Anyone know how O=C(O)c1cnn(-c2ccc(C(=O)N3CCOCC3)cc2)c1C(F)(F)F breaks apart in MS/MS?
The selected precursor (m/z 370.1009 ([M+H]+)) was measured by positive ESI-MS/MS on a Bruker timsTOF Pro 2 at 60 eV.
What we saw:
152.0314 782
159.0355 999
179.0415 395
187.0309 405
191.0422 795
209.0330 488 C10H4F3N2+
255.0381 557 C11H6F3N2O2+
283.0333 583 C12H6F3N2O3+
